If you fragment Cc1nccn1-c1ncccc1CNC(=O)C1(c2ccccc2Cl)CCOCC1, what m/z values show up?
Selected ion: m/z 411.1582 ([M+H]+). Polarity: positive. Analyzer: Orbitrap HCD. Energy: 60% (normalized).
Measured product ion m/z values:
108.0441: 25 (C6H6NO+) / 125.0149: 100 (C7H6Cl+) / 129.0696: 26 (C10H9+) / 130.0774: 48 (C10H10+) / 131.0600: 40 / 139.0306: 32 (C8H8Cl+) / 142.0774: 24 (C11H10+) / 151.0306: 32 (C9H8Cl+) / 158.0710: 49 (C9H8N3+) / 165.0463: 46 (C10H10Cl+) / 172.0868: 24 (C10H10N3+) / 189.1134: 14 (C10H13N4+)
